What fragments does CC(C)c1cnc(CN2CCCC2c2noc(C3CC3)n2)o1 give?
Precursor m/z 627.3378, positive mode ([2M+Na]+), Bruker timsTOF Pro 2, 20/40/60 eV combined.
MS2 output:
mz 70.064 abund 4
mz 124.077 abund 34
mz 135.067 abund 2
mz 193.136 abund 40
mz 194.121 abund 2
mz 325.164 abund 100
CCS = 248.0
